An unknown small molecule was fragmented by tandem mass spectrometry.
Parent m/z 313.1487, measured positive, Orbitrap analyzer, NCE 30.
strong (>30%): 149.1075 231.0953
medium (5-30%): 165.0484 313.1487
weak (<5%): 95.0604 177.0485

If [M+H]+ is correct, the neutral compound is 313.1487 - 1.0073 = 312.1414 Da.
There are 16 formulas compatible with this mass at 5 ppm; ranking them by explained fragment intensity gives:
C17H20N4S +1.8 ppm, 100%
C14H21FN4OS -1.9 ppm, 100%
C16H22ClFN2O +3.1 ppm, 98%
C15H22FN2O2P +3.6 ppm, 92%
C11H19F3N4O3 +1.6 ppm, 57%
Coverage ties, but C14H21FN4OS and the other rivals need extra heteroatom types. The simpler C17H20N4S is right (+1.8 ppm; RDBE 10).
Working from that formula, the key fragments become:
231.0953 C13H15N2S+, loss of C4H6N2
177.0485 C9H9N2S+, loss of C8H12N2
165.0484 C8H9N2S+, loss of C9H12N2
149.1075 C9H13N2+, loss of C8H8N2S
95.0604 C5H7N2+, loss of C12H14N2S
The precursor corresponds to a C17H20N4S species with structure Cc1cccc2sc(N3CCCCC3c3cnn(C)c3)nc12.
